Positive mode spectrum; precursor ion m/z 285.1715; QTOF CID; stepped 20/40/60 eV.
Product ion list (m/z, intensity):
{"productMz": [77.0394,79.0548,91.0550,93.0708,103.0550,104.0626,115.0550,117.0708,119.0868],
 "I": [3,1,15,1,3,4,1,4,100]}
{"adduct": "[M+H]+", "neutral_mass": "284.1637", "candidate_formulas": "C16H20N4O (+1.8 ppm), C14H25N2O2P (-4.0 ppm), C11H20F4N4 (+6.4 ppm), C9H17FN10 (+7.2 ppm), C12H26ClFN2O2 (-8.7 ppm); 16 CHNOPSFCl formulas within 10 ppm", "formula": "C16H20N4O", "diagnostic_ions": "91.0550 = benzyl/tropylium, 77.0394 = phenyl", "smiles": "c1cc(CN(C(=O)c2n[nH]nc2C)C2CC2)cc(C)c1C", "name": "N-cyclopropyl-N-[(3,4-dimethylphenyl)methyl]-5-methyl-2H-1,2,3-triazole-4-carboxamide"}
